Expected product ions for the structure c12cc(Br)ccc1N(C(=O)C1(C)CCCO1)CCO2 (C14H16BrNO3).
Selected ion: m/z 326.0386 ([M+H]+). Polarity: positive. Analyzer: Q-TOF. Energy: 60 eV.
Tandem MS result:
**mid** 105.0584
**high** 85.0659, 120.0452, 130.0661, 159.0684, 172.0766, 186.0916, 207.9760
Collision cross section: 162.6
